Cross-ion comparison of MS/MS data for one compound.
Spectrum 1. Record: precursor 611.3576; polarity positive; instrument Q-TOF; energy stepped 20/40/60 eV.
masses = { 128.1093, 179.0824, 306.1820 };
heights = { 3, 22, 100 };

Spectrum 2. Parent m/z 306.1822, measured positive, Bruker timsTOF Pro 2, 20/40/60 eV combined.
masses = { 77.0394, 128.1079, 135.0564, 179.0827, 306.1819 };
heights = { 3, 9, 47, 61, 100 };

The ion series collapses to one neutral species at 305.1752 from 611.3576 as [2M+H]+, 305.1749 from 306.1822 as [M+H]+.
FORMULA	C16H23N3O3
FRAGMENTS	from the [M+H]+ precursor, 179.0827 C9H11N2O2+, 135.0564 C7H7N2O+, 128.1079 C7H14NO+, 77.0394 C6H5+
SMILES	C1CCCC2(CN(C(=O)c3n[nH]c4c3CC(C)OC4C)C2)O1
